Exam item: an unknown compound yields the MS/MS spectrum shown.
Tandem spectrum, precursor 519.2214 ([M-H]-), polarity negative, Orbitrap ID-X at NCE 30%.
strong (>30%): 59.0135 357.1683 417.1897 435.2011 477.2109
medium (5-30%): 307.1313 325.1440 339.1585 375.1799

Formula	C27H36O10
Groups	ester; phenol; alcohol; methoxy; benzene ring
Smiles	COC(=O)C1(C)C(OC(C)=O)CC(OC(C)=O)C2(C)c3c(O)cc(C(C)C)cc3C(O)C(OC(C)=O)C12
